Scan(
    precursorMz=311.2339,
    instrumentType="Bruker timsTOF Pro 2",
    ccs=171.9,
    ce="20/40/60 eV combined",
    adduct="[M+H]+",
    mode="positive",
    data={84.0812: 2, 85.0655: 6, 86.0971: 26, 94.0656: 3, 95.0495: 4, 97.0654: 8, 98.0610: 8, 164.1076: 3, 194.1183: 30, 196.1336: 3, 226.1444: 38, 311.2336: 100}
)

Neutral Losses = C5H11N (piperidine) to 226.1444
Diagnostic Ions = 84.0812 = tetrahydropyridinium (piperidine type)
Formula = C17H30N2O3
Groups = amide; methoxy; tertiary amine; piperidine
Smiles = COC(C(=O)NCC1(N2CCCCC2)CCOCC1)C1CC1
